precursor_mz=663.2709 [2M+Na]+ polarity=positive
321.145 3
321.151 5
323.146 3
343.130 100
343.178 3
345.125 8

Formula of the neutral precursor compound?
C16H21ClN4O
Which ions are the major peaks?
343.130 C16H21ClN4NaO+
Instrument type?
Bruker timsTOF Pro 2
Which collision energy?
40 eV
Collision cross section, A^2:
250.3
